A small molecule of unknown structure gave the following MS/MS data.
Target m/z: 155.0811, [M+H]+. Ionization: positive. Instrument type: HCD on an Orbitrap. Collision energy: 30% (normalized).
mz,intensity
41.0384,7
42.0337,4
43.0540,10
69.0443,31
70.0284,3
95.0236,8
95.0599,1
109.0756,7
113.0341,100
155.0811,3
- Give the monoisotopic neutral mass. 154.0742
- Assign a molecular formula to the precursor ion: C7H11N2O2+
- Assigned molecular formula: C7H10N2O2
- double_bond_equivalents: 4
- Propose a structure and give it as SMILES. CC(C)n1cc(C(=O)O)cn1
